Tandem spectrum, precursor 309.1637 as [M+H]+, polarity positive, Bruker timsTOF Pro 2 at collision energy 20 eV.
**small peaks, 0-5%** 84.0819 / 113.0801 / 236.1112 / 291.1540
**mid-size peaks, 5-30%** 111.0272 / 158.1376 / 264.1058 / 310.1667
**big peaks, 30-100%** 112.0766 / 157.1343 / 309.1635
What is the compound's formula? C16H24N2O2S. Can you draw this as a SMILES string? Cc1ccc(CCC(=O)N2CCC(C(=O)N(C)C)CC2)s1.
